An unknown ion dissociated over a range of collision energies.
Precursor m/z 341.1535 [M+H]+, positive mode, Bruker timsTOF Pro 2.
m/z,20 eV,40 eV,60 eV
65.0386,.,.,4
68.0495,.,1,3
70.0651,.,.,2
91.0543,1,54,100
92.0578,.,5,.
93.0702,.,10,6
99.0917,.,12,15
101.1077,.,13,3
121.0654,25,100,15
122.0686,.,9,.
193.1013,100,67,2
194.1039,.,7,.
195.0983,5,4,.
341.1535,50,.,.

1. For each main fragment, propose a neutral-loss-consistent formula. 121.0654 C8H9O+; 101.1077 C5H13N2+; 99.0917 C5H11N2+; 93.0702 C7H9+; 91.0543 C7H7+
2. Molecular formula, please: C16H24N2O4S
3. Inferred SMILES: CCS(=O)(=O)N1CCCN(C(=O)Cc2ccccc2OC)CC1
4. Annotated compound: 1-[4-(ethanesulfonyl)-1,4-diazepan-1-yl]-2-(2-methoxyphenyl)ethan-1-one
